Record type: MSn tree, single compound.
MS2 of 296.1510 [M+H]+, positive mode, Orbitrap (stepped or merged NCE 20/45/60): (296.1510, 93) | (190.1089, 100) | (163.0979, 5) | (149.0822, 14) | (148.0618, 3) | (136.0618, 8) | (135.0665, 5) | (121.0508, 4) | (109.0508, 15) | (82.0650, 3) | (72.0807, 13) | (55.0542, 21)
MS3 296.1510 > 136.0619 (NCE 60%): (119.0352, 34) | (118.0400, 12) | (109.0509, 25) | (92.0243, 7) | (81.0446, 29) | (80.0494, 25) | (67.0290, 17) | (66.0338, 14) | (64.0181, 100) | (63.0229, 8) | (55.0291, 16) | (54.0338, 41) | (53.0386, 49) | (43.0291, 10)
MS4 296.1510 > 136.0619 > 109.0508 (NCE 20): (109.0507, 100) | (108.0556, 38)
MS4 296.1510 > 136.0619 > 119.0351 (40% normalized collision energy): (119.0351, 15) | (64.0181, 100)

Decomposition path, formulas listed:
C16H18N5O+ -(C11H12O)-> C5H6N5+ -(CHN)-> C4H5N4+
C16H18N5O+ -(C11H12O)-> C5H6N5+ -(H3N)-> C5H3N4+
What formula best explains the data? C16H17N5O. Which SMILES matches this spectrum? CC1(C)CN(c2ncnc3[nH]ncc23)Cc2ccccc2O1.
